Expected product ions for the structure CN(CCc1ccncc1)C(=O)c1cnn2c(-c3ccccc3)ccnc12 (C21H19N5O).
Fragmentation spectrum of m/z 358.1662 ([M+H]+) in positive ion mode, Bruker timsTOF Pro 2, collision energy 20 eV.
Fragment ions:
<mz_array>106.0659 222.0668 253.1093</mz_array>
<intensity_array>18 100 68</intensity_array>
Ion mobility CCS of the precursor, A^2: 185.9
